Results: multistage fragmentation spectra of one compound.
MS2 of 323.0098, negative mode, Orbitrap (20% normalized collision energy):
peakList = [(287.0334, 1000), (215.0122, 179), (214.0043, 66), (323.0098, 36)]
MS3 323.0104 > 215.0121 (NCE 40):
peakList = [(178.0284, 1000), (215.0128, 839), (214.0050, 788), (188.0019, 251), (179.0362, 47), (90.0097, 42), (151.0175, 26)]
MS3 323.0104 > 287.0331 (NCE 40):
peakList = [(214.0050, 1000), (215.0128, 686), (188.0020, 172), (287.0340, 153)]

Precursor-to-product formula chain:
C13H9Cl2N4O2- -(C3H5ClO2)-> C10H4ClN4-
C13H9Cl2N4O2- -(ClH)-> C13H8ClN4O2-
1. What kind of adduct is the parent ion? [M-H]-
2. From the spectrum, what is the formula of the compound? C13H10Cl2N4O2
3. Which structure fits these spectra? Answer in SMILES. CCOC(=O)c1nn(-c2ccc(Cl)cc2Cl)c(N)c1C#N
4. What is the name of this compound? ethyl 5-amino-4-cyano-1-(2,4-dichlorophenyl)-1H-pyrazole-3-carboxylate
